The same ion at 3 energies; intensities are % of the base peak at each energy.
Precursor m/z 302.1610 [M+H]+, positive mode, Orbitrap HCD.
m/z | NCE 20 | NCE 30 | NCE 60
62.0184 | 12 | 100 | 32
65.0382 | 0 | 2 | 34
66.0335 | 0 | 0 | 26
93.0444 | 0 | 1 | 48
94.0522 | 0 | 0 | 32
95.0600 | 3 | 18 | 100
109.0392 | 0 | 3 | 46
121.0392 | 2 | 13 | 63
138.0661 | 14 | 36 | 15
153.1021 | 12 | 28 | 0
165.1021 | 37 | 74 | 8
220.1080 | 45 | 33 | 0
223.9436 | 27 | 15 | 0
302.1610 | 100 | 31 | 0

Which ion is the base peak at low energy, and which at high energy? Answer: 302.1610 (C15H20N5O2+) and 95.0600 (C5H7N2+), respectively.
fragments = 220.1080 C11H14N3O2+; 165.1021 C9H13N2O+; 153.1021 C8H13N2O+; 138.0661 C6H8N3O+; 121.0392 C6H5N2O+; 109.0392 C5H5N2O+; 95.0600 C5H7N2+; 94.0522 C5H6N2+
formula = C15H19N5O2
smiles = C(=O)(NCC1(c2cnn(C)c2)CCCO1)c1ccnnc1C
